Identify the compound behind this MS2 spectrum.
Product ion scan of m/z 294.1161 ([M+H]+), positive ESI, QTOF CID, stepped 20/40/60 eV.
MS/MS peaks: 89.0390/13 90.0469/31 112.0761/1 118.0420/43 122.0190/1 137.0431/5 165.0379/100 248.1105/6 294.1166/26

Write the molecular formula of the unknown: C15H19NO3S. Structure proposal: CSCc1ccc(C(=O)N2CCC(C)(C(=O)O)C2)cc1.
